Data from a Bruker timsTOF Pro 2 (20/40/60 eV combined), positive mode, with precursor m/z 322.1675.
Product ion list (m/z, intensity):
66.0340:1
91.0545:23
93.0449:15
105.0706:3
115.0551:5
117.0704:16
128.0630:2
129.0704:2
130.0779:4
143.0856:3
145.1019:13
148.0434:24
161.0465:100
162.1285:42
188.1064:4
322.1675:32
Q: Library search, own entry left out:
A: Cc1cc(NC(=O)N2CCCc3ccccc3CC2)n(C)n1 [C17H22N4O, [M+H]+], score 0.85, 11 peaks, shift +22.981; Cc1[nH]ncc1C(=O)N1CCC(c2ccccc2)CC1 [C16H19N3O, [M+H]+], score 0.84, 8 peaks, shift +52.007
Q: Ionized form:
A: [M+H]+
Q: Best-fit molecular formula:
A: C18H19N5O
Q: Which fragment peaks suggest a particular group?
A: 91.0545 = benzyl/tropylium
Q: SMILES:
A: O=C(Nc1nnc2ccccn12)N1CCC(Cc2ccccc2)C1
